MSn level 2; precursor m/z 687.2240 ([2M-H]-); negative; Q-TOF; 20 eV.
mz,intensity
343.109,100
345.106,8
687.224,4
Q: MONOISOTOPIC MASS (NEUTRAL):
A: 344.1152
Q: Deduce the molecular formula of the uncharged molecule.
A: C16H17ClN6O
